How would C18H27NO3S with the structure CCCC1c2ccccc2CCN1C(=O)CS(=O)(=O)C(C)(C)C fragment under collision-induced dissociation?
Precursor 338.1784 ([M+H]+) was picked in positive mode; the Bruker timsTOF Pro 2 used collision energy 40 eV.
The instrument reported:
117.0704;100.0
159.1175;42.6
202.1242;25.5
175.0996;25.4
176.1442;24.4
174.0921;24.2
132.0816;23.0
129.0707;22.9
218.1548;21.9
105.0702;11.0
134.0968;9.5
174.1284;9.1
131.0861;9.1
157.1018;6.0
160.0764;5.6
116.0623;4.1
